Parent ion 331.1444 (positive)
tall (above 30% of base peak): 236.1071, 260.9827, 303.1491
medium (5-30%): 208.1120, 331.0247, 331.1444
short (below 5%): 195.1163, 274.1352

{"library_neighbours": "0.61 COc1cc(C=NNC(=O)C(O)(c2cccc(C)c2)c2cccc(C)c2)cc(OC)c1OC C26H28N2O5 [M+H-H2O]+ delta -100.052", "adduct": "[M+H-H2O]+", "formula": "C21H20N2O3", "instrument": "Orbitrap ID-X", "collision_energy": "20% (normalized)"}
